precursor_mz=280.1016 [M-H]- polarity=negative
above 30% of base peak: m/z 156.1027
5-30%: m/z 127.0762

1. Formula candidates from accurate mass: C14H19NO3S (+1.1 ppm), C7H19N7OS2 (-1.3 ppm), C11H18ClF2N3O (-6.3 ppm), C7H16FN7O2S (+6.6 ppm), C12H16FN5S (-7.7 ppm); 21 CHNOPSFCl formulas within 10 ppm
2. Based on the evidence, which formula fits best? C14H19NO3S
3. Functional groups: carboxylic acid; amide; thiophene
4. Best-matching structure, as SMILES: O=C(Cc1ccsc1)NCC1(C(=O)O)CCCCC1
5. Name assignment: 1-{[2-(thiophen-3-yl)acetamido]methyl}cyclohexane-1-carboxylic acid
6. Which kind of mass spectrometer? Bruker timsTOF Pro 2
7. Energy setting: 40 eV
8. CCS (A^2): 178.1
